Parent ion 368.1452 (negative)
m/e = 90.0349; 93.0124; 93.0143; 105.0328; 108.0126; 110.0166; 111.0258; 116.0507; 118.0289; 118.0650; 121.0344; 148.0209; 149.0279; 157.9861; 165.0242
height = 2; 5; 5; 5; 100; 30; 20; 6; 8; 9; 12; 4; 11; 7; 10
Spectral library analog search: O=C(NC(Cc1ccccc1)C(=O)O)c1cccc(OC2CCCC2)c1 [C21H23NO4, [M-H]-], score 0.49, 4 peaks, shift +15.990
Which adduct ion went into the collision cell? [M-H]-
Formulas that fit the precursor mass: C17H24FN3O3S (+0.6 ppm), C10H24FN9OS2 (-1.2 ppm), C19H22F3NO3 (-7.3 ppm), C13H25F5NO3P (+8.8 ppm); 75 CHNOPSFCl formulas within 10 ppm
Provide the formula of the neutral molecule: C17H24FN3O3S
Label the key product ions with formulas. 118.0650 C8H8N-, 118.0289 C7H4NO-, 108.0126 C2H6NO2S-, 105.0328 C7H5O-, 93.0143 C6H2F-
Structure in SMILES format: CCNS(=O)(=O)c1ccc(F)c(C(=O)N2CCC23CCN(C)CC3)c1
Which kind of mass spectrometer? Bruker timsTOF Pro 2
Collision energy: 60 eV
CCS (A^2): 191.4
